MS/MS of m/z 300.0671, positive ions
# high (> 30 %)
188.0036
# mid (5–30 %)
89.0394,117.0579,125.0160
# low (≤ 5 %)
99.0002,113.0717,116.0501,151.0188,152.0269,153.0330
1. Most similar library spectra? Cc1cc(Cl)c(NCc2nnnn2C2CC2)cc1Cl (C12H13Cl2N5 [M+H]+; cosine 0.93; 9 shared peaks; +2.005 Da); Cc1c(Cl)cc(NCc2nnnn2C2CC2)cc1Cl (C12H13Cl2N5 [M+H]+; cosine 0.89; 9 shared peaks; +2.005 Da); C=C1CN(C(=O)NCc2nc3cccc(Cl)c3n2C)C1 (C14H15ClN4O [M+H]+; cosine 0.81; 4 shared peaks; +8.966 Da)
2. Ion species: [M+H]+
3. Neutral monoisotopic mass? 299.0592
4. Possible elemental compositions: C13H15Cl2N3O (+2.0 ppm), C8H17N3O5S2 (-3.8 ppm), C11H10F5NO3 (+5.8 ppm), C16H13NO3S (-6.0 ppm), C11H16F3NOS2 (-9.1 ppm); 53 CHNOPSFCl formulas within 10 ppm
5. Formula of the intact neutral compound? C13H15Cl2N3O
6. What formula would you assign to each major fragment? 188.0036 C8H8Cl2N+, 125.0160 C7H6Cl+, 117.0579 C8H7N+
7. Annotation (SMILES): Cc1ccc(Cl)c(NCc2nc(C(C)C)no2)c1Cl
8. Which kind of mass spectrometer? Bruker timsTOF Pro 2
9. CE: stepped 20/40/60 eV
10. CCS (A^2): 165.3
